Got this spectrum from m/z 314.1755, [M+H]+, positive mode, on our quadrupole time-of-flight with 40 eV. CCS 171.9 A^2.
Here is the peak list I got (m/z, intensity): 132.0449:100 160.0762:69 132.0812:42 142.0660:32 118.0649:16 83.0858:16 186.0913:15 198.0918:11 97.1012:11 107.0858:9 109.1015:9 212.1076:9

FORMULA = C19H23NO3
SMILES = CC12CCC(C(=O)N3CCCc4ccccc43)(OC1=O)C2(C)C
